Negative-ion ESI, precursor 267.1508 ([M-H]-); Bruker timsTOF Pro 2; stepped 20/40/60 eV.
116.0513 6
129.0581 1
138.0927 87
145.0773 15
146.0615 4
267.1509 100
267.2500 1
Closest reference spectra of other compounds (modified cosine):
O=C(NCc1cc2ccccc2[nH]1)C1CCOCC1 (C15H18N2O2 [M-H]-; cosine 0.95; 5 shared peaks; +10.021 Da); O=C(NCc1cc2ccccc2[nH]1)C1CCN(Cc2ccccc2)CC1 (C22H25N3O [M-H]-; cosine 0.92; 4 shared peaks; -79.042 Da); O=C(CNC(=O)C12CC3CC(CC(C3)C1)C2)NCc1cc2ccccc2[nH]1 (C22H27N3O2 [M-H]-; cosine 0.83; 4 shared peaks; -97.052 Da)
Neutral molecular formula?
C17H20N2O
Annotated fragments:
145.0773 C9H9N2-; 138.0927 C8H12NO-; 116.0513 C8H6N-
Equivalents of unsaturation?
9
Structure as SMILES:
O=C(NCc1cc2ccccc2[nH]1)C1CC2CCC1C2
